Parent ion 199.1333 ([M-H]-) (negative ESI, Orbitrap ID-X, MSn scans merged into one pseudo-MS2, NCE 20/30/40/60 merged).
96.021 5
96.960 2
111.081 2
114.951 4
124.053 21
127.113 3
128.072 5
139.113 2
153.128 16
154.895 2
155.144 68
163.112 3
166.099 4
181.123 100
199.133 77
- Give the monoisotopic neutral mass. 200.1412
- Neutral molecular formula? C11H20O3
- Which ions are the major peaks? 181.123 C11H17O2-; 155.144 C10H19O-; 124.053 C7H8O2-
- Top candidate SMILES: CC(C)(C)CCC1(O)CC(C(=O)O)C1
